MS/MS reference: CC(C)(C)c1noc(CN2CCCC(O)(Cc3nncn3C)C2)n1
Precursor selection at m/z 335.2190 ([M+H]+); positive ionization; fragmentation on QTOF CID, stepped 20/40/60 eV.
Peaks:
98.0717 (rel. int. 324)(C4H8N3+) 112.0762 (rel. int. 840)(C6H10NO+) 148.0873 (rel. int. 106)(C8H10N3+) 166.0980 (rel. int. 189)(C8H12N3O+) 178.0979 (rel. int. 173)(C9H12N3O+) 191.1295 (rel. int. 381)(C10H15N4+) 209.1402 (rel. int. 863)(C10H17N4O+) 335.2194 (rel. int. 999)(C16H27N6O2+)
Ion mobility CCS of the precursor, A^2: 178.0
